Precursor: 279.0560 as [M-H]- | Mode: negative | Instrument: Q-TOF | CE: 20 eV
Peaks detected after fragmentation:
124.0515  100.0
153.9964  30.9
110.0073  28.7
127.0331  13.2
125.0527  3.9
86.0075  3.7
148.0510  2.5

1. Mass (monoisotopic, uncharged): 280.0630
2. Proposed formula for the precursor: C11H11N4O3S-
3. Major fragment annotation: 153.9964 C6H4NO2S-, 127.0331 C5H7N2S-, 124.0515 C5H6N3O-, 110.0073 C5H4NS-, 86.0075 C3H4NS-
4. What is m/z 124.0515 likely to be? C5H6N3O-
5. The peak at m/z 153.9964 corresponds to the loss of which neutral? C5H7N3O
6. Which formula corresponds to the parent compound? C11H12N4O3S
7. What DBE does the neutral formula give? 8
8. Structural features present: carboxylic acid; amide; pyrazole; thiazole
9. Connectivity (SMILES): Cc1cc(C(=O)NCCc2nc(C(=O)O)cs2)n[nH]1
